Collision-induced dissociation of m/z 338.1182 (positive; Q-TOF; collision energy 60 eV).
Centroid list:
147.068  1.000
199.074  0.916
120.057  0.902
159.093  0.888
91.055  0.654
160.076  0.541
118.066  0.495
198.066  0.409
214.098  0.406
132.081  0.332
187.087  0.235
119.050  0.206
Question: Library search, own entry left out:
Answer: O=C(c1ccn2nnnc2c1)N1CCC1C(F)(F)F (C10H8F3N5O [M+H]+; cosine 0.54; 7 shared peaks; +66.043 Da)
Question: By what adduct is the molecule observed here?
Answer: [M+H]+
Question: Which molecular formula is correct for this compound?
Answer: C15H19N3O4S
Question: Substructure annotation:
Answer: carboxylic acid; aniline nitrogen; sulfonamide; benzene ring; imidazole
Question: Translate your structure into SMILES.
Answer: CC(C)n1cnc(S(=O)(=O)Nc2cc(C)cc(C)c2C(=O)O)c1
